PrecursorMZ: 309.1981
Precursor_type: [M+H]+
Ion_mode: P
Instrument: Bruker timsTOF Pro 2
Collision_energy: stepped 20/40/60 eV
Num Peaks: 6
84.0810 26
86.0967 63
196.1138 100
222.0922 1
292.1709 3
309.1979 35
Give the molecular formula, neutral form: C17H25FN2O2
Exam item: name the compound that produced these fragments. (2S)-2-amino-1-[4-(4-fluorophenoxy)piperidin-1-yl]-4-methylpentan-1-one
Identify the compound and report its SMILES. CC(C)CC(N)C(=O)N1CCC(Oc2ccc(F)cc2)CC1
